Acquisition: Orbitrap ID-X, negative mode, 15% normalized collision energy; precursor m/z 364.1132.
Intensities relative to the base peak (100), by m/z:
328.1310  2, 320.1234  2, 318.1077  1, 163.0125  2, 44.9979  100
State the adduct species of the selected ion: [M+HCOO]-
Candidate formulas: C15H20ClF2NO2 (-0.2 ppm), C13H16F3N3O3 (+1.9 ppm), C11H21F3NO4P (-3.2 ppm), C18H22ClNS (-3.6 ppm), C11H21N5O2S2 (+4.2 ppm); 22 CHNOPSFCl formulas within 5 ppm
What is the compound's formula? C13H16F3N3O3
Elucidated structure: O=C(NCCn1nc(C(F)(F)F)ccc1=O)C1CCOCC1
